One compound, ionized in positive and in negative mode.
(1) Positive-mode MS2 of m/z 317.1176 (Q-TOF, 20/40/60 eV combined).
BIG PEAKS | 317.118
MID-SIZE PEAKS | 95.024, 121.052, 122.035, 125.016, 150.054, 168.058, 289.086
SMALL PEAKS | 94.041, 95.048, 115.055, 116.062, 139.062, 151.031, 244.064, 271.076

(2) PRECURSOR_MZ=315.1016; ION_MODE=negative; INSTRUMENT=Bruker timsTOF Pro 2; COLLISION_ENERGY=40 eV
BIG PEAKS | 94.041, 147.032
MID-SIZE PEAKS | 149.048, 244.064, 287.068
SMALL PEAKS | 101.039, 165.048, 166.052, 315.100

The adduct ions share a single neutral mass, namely 316.1103 from 317.1176 as [M+H]+; 316.1089 from 315.1016 as [M-H]-.
{"formula": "C16H17ClN4O", "fragments": "from the [M-H]- precursor, 287.068 C14H12ClN4O-, 244.064 C13H11ClN3-, 94.041 C4H4N3-", "smiles": "Nc1ncncc1C(=O)NCC1(c2ccc(Cl)cc2)CCC1"}
